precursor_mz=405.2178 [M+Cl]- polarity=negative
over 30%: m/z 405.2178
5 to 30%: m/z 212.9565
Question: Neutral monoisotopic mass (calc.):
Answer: 370.2481
Question: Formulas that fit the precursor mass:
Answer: C12H32ClFN10 (0.0 ppm), C20H30N6O (+0.8 ppm), C19H35ClN4O (-4.2 ppm); 14 CHNOPSFCl formulas within 5 ppm
Question: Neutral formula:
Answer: C20H30N6O
Question: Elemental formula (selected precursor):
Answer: C20H30ClN6O-
Question: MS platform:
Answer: Orbitrap ID-X
Question: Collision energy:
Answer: NCE 15/20/60 merged
